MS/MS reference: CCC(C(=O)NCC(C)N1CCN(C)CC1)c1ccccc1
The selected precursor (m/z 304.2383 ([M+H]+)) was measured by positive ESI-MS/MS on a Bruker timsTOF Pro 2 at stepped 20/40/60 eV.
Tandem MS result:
91.055 → 100 "C7H7+"
101.108 → 4 "C5H13N2+"
119.086 → 22 "C9H11+"
204.139 → 67 "C13H18NO+"
304.239 → 53 "C18H30N3O+"
CCS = 176.0
